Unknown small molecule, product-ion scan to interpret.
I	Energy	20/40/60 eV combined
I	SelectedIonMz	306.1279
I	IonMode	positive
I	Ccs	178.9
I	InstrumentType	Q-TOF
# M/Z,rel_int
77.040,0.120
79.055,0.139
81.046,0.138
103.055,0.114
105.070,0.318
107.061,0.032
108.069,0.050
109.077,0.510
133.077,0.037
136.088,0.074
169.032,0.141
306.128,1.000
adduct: [M+H]+
formula: C15H19N3O2S
smiles: CCc1ccc(S(=O)(=O)N2Cc3c[nH]nc3C(C)C2)cc1
